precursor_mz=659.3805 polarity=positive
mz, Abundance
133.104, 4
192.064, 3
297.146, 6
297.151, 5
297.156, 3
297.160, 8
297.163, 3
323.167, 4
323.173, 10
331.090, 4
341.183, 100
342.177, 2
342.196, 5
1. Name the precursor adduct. [2M+Na]+
2. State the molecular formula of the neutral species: C18H26N2O3
3. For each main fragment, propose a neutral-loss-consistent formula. 341.183 C18H26N2NaO3+, 323.173 C18H24N2NaO2+, 192.064 C8H11NNaO3+
4. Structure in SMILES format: CC(O)C(NC(=O)C1CC1)C(=O)NCc1c(C)cc(C)cc1C
5. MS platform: Bruker timsTOF Pro 2
6. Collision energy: 60 eV
7. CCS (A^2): 265.7
